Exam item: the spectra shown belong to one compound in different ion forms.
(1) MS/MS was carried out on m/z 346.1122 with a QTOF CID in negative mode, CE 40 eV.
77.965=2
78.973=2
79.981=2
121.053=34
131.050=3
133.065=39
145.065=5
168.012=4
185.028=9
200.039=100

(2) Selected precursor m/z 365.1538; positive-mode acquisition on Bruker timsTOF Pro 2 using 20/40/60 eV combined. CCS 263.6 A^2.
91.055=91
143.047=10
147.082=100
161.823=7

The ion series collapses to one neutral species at 347.1195 from 346.1122 as [M-H]-; 347.1200 from 365.1538 as [M+NH4]+.
State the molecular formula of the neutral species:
C18H21NO4S
Which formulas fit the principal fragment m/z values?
from the [M+NH4]+ precursor, 147.082 C10H11O+, 91.055 C7H7+
Proposed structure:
COc1ccc(C)cc1S(=O)(=O)NCC1CCOc2ccccc21
